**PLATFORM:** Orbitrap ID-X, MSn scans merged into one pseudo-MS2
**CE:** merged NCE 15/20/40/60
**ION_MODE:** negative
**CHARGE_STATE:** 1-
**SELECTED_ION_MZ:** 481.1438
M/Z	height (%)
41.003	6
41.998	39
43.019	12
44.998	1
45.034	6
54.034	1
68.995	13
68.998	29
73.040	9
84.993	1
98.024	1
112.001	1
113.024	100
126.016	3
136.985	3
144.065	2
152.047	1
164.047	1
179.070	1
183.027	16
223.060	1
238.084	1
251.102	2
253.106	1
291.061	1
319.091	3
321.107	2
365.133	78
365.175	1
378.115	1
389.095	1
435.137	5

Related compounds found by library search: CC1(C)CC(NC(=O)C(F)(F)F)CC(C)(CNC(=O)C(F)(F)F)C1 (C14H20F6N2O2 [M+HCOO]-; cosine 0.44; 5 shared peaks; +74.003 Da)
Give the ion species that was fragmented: [M+HCOO]-
Formula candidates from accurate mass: C18H23F3N2O7 (-0.3 ppm), C17H29F4O4PS (-1.0 ppm), C17H35ClFO3PS2 (+4.2 ppm), C17H28ClF3O7 (-4.5 ppm), C20H17F5N6 (+4.8 ppm); 123 CHNOPSFCl formulas within 5 ppm
What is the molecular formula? C18H23F3N2O7
Substructure-indicative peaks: 41.998 = cyanate
Best-matching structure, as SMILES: O(C)c1c(OC)cc(C2NC(=O)N(C)C(O)(C(F)(F)F)C2C(=O)OCC)cc1OC
